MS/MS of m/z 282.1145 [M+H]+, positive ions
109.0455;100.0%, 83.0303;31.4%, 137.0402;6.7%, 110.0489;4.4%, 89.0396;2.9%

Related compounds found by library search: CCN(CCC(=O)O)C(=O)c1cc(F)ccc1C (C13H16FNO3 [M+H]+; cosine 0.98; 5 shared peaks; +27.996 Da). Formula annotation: C14H16FNO4. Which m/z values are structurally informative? 109.0455 = fluorobenzyl. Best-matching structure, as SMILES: Cc1ccc(F)cc1C(=O)N1CCOC(CC(=O)O)C1. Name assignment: 2-[4-(5-fluoro-2-methylbenzoyl)morpholin-2-yl]acetic acid. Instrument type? Bruker timsTOF Pro 2. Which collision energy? 60 eV. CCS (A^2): 160.1.
